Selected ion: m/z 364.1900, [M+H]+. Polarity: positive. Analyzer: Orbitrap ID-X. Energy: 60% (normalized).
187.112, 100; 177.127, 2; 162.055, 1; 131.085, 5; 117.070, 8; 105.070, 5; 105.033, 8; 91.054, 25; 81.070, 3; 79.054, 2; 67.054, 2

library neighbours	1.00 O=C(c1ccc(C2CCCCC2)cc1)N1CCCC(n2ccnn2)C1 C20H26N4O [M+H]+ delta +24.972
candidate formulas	C17H26N5O2P (+0.9 ppm), C21H27F2NS (-1.4 ppm), C23H25NO3 (-2.0 ppm); 25 CHNOPSFCl formulas within 5 ppm
formula	C23H25NO3
fragments	187.112 C13H15O+; 105.033 C7H5O+; 91.054 C7H7+
diagnostic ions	105.033 = benzoyl; 91.054 = benzyl/tropylium
smiles	Cc1ccc2c(c1)C(O)(CC(=O)c1ccc(C3CCCCC3)cc1)C(=O)N2
